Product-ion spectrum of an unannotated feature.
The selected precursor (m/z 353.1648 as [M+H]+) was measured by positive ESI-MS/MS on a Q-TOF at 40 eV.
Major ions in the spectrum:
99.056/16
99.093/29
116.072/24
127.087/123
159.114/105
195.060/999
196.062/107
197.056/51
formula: C16H24N4O3S
smiles: COC(=O)N1CCCN(C(=O)Nc2nc3c(s2)CCCCC3)CC1
